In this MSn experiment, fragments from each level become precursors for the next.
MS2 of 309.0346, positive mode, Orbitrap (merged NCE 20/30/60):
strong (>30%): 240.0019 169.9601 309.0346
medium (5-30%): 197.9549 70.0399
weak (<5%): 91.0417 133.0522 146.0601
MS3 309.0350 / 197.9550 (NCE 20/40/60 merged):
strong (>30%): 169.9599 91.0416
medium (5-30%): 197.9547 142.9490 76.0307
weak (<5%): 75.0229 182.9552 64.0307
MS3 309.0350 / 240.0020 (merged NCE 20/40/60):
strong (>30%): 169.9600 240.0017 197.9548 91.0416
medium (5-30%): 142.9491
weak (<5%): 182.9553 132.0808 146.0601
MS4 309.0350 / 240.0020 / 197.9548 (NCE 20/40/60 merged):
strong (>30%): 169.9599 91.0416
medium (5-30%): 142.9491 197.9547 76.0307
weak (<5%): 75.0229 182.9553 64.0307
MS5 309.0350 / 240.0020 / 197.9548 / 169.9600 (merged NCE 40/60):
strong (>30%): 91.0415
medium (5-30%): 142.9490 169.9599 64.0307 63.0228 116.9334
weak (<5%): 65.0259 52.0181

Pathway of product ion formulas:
C12H14BrN4O+, minus C5H9N3 gives C7H5BrNO+
C12H14BrN4O+, minus C2H3N3 gives C10H11BrNO+, minus C3H6 gives C7H5BrNO+, minus CO gives C6H5BrN+
PRECURSOR_TYPE: [M+H]+
Predicted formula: C12H13BrN4O
Output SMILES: CC(Cn1cncn1)C(=O)Nc1ccc(Br)cc1
